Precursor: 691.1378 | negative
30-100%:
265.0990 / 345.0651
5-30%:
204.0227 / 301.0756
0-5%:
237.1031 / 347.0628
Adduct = [2M-H]-
Formula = C17H15ClN2O4
Fragments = 345.0651 C17H14ClN2O4-, 301.0756 C16H14ClN2O2-, 204.0227 C11H7ClNO-
Smiles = O=C(O)C1CCCN1C(=O)c1ccc(Oc2ccncc2)c(Cl)c1
Instrument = Bruker timsTOF Pro 2
Collision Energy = 40 eV
Ccs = 250.6
